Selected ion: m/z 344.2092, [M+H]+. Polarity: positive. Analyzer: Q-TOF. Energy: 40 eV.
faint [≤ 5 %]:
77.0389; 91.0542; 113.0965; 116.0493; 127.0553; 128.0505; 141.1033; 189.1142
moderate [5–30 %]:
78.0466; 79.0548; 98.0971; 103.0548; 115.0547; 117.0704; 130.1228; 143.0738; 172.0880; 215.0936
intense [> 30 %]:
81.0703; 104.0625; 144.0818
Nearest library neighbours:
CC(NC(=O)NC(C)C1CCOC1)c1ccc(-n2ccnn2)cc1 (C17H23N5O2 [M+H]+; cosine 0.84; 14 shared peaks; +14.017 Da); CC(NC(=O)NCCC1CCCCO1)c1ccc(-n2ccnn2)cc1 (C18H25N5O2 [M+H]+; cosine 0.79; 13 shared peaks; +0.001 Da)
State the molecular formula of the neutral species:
C18H25N5O2
Elemental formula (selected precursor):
C18H26N5O2+
Main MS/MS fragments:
215.0936 C11H11N4O+, 172.0880 C10H10N3+, 130.1228 C7H16NO+, 104.0625 C8H8+, 103.0548 C8H7+, 98.0971 C6H12N+, 81.0703 C6H9+, 79.0548 C6H7+
In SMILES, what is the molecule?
COCC1(CNC(=O)NC(C)c2ccc(-n3ccnn3)cc2)CCC1
